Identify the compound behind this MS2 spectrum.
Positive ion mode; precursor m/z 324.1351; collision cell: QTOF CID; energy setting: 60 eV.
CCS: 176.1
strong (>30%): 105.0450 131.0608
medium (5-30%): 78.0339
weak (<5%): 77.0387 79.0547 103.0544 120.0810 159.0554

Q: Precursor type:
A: [M+H]+
Q: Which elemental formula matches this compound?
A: C18H17N3O3
Q: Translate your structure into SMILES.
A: O=C(Cc1cn2ccccc2n1)NC(Cc1ccccc1)C(=O)O
Q: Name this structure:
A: (2R)-2-(2-{imidazo[1,2-a]pyridin-2-yl}acetamido)-3-phenylpropanoic acid
